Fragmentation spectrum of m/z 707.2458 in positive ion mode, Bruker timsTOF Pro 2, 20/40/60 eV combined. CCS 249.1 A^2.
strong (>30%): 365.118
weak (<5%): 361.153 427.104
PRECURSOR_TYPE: [2M+Na]+
Formula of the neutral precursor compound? C18H16F2N4O
Anyone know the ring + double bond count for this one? 12
